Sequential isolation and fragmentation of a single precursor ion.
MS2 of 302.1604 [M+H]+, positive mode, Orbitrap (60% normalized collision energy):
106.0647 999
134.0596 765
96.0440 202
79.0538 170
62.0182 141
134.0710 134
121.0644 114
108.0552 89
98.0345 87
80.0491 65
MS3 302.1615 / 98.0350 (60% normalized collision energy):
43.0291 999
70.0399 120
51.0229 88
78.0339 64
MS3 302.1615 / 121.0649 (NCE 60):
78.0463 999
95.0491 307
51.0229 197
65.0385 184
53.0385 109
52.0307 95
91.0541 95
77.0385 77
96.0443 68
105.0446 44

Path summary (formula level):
C15H20N5O2+, minus C12H16N2O gives C3H4N3O+
Formula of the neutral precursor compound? C15H19N5O2. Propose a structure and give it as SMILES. c1cc(C(=O)NCC2CCC(c3ncn[nH]3)O2)c(CC)cn1.
